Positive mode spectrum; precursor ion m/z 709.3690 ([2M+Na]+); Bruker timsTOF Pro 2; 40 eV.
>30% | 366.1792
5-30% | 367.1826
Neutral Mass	343.1896
Formula	C19H25N3O3
Fragments	366.1792 C19H25N3NaO3+
Rdbe	9
